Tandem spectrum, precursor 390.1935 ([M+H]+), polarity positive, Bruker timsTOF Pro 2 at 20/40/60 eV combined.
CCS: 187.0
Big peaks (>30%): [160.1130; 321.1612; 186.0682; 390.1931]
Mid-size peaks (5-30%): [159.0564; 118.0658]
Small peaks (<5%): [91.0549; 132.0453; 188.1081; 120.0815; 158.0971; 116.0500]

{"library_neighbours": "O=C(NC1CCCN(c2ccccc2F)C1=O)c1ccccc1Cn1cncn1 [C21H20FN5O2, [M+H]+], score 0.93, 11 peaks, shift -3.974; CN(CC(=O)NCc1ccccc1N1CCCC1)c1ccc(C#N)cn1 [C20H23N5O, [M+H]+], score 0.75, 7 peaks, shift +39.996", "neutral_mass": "389.1852", "formula": "C22H23N5O2", "precursor_ion": "C22H24N5O2+", "smiles": "Cc1ccc(N2CCCC(NC(=O)c3ccccc3Cn3cncn3)C2=O)cc1"}
